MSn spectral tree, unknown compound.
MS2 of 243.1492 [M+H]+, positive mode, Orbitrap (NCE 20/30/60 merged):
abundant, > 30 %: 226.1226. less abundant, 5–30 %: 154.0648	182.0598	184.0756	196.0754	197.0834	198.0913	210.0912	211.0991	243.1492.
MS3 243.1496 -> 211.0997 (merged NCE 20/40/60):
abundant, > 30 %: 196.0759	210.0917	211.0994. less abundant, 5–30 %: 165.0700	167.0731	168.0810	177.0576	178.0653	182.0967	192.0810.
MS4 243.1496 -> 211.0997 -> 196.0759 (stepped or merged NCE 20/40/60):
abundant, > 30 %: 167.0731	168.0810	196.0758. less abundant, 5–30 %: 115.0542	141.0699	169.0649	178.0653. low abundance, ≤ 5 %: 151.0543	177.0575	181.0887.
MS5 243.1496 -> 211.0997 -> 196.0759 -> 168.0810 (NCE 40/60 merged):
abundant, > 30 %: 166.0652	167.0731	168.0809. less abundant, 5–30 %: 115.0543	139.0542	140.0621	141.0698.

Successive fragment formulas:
C15H19N2O+ -(CH6N)-> C14H13NO+ -(CH3)-> C13H10NO+ -(CO)-> C12H10N+
{"formula": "C15H18N2O", "class": "Organoheterocyclic compounds > Quinolines and derivatives > Quinolones and derivatives", "np_class": "Alkaloids; Pseudoalkaloids; Terpenoid alkaloids", "smiles": "CC=C1C2C=C(C)CC1(N)c1ccc(=O)[nH]c1C2", "name": "Huperzine A"}
